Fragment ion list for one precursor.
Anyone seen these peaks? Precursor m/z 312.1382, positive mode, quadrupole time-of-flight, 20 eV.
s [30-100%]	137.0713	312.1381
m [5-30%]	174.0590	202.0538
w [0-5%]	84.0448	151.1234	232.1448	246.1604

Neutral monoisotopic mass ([M+H]+): 312.1382 - 1.0073 = 311.1309 Da
Formula: C14H21N3O3S, +1.8 ppm, RDBE 6 (one of 34 candidates at 10 ppm).
Key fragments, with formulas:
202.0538 C8H12NO3S+, loss of C6H10N2
174.0590 C7H12NO2S+, loss of C7H10N2O
137.0713 C7H9N2O+, loss of C7H13NO2S
Fragment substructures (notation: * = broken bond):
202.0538 *C(=O)N(CC=C)C1CCS(=O)(=O)C1
174.0590 *N(CC=C)C1CCS(=O)(=O)C1
137.0713 *C(=O)c1c(C)nn(C)c1C
Output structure C=CCN(C(=O)c1c(C)nn(C)c1C)C1CCS(=O)(=O)C1, formula C14H21N3O3S.
